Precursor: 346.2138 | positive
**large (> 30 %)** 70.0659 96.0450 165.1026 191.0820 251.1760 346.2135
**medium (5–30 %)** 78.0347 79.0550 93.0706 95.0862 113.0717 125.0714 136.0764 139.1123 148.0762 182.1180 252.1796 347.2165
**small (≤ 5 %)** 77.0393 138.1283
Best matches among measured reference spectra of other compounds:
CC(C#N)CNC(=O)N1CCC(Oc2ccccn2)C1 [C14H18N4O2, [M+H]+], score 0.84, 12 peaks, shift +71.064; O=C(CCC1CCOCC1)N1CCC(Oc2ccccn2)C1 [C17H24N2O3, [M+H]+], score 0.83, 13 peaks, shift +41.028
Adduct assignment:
[M+H]+
Possible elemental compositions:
C9H28FN9O2S (-1.6 ppm), C19H27N3O3 (+3.7 ppm), C19H27F4N (-4.2 ppm), C13H28N7O2P (+6.7 ppm); 26 CHNOPSFCl formulas within 10 ppm
What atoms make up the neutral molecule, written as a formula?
C19H27N3O3
What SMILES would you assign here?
C12(CCC1)CC(CNC(=O)N1CCC(Oc3ccccn3)C1)CCO2
Which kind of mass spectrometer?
Bruker timsTOF Pro 2
CE:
stepped 20/40/60 eV
